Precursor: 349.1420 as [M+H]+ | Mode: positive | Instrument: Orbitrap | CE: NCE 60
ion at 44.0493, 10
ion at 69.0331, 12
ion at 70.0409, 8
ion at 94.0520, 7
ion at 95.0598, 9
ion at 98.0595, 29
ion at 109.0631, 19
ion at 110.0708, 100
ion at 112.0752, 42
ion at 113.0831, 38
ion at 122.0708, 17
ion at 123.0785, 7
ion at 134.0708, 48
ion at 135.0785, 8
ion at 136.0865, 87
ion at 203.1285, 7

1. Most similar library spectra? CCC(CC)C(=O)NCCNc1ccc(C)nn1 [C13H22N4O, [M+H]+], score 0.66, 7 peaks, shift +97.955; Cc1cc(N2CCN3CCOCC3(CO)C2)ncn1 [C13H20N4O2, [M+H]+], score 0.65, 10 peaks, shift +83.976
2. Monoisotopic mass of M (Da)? 348.1353
3. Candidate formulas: C12H26FO8P (-0.6 ppm), C16H21N4O3P (-1.2 ppm), C17H21ClN4O2 (-1.7 ppm), C12H18F2N6O4 (-3.0 ppm), C18H16N6O2 (+3.6 ppm); 44 CHNOPSFCl formulas within 5 ppm
4. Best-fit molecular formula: C17H21ClN4O2
5. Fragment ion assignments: 136.0865 C7H10N3+, 134.0708 C7H8N3+, 122.0708 C6H8N3+, 112.0752 C6H10NO+, 110.0708 C5H8N3+, 109.0631 C5H7N3+, 98.0595 C5H8NO+, 69.0331 C4H5O+
6. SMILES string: Cc1ccc(NCCNC(=O)C(C)(C)Oc2ccc(Cl)cc2)nn1
